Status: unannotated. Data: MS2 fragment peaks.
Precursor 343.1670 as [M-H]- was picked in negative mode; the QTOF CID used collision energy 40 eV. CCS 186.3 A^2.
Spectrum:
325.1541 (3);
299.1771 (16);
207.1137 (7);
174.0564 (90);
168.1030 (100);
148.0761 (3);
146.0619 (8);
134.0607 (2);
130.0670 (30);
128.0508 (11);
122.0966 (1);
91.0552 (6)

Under [M-H]-, neutral M equals 343.1670 + 1.0073 = 344.1743 Da.
Got 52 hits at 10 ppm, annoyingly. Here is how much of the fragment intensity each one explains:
C12H24N8O2S 0.0 ppm, 100%
C19H24N2O4 +1.9 ppm, 100%
C13H25N6O3P +4.9 ppm, 100%
C12H21FN8O3 +6.4 ppm, 100%
Candidate C19H24N2O4 preferred (+1.9 ppm, RDBE 9); candidates such as C12H24N8O2S achieve the same coverage only with more heteroatom kinds.
Formulas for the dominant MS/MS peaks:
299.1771 C18H23N2O2-, loss of carbon dioxide (CO2)
174.0564 C10H8NO2-, loss of C9H15NO2
168.1030 C9H14NO2-, loss of C10H9NO2
130.0670 C9H8N-, loss of C10H15NO4
128.0508 C9H6N-, loss of C10H17NO4
The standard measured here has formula C19H24N2O4 and structure Cc1ccccc1C(=O)NCC(=O)N1C(C(=O)O)CC2CCCCC21.
